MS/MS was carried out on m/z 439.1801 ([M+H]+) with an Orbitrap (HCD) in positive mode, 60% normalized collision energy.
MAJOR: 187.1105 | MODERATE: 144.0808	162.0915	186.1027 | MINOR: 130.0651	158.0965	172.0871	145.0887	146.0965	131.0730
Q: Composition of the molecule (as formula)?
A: C23H26N4O3S
Q: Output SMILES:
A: CC(=O)N1CCc2ccc(S(=O)(=O)Nc3cc(-c4cc(C)cc(C)c4)[nH]n3)cc2CC1
